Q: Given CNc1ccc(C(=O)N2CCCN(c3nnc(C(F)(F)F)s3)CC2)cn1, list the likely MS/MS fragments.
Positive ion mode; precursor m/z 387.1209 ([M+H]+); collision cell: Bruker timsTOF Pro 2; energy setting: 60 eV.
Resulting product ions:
80.0501 35
107.0608 20 C6H7N2+
135.0557 100 C7H7N2O+
CCS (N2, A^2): 177.3
